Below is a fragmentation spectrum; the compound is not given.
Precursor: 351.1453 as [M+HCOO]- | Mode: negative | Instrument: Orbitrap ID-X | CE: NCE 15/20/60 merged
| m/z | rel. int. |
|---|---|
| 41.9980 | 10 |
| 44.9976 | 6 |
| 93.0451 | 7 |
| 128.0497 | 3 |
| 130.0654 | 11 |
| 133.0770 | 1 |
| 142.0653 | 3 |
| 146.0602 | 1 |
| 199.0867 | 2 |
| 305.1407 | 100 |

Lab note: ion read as [M+HCOO]-, so M = 351.1453 - 44.9982 = 306.1471 Da.
Elemental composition C18H18N4O (-3.1 ppm, RDBE 12), picked from 14 formulas within 5 ppm.
Product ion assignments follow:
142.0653 C10H8N-, loss of C9H11N3O3
130.0654 C9H8N-, loss of C10H11N3O3
128.0497 C9H6N-, loss of C10H13N3O3
93.0451 C5H5N2-, loss of C14H14N2O3
41.9980 CNO-, loss of C18H19N3O2; cyanate
Assign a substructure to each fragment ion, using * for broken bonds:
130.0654 *Cc1c[nH]c2ccccc12
128.0497 *Cc1c[nH]c2ccccc12
93.0451 *N(*)c1ccccn1
Candidate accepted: O=C(Cc1c[nH]c2ccccc12)NC1CN(c2ccccn2)C1, C18H18N4O.
